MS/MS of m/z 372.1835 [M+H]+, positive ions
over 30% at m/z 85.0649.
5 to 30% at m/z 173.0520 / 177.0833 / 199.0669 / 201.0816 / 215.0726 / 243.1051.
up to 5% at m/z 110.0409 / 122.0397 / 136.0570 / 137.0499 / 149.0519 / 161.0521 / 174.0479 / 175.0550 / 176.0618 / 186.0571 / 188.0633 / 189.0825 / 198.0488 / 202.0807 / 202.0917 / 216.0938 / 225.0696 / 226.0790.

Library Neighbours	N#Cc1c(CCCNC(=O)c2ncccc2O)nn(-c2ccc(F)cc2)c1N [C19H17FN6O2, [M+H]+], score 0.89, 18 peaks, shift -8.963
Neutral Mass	371.1758
Candidate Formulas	C19H22FN5O2 (+1.3 ppm), C14H20F3N9 (-8.5 ppm), C17H32Cl2FNO2 (-8.6 ppm), C17H30N3O2PS (-9.2 ppm), C13H29N3O7S (+9.7 ppm); 55 CHNOPSFCl formulas within 10 ppm
Formula	C19H22FN5O2
Fragments	243.1051 C13H12FN4+, 215.0726 C11H8FN4+, 201.0816 C12H10FN2+, 199.0669 C12H8FN2+, 188.0633 C10H7FN3+, 173.0520 C10H6FN2+, 85.0649 C5H9O+
Groups	amide; nitrile; benzene ring; pyrazole; aryl fluoride
Smiles	c1(C#N)c(CCCNC(=O)C2(C)CCCO2)nn(-c2ccc(F)cc2)c1N
Instrument	Bruker timsTOF Pro 2
Collision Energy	60 eV
Ccs	191.9
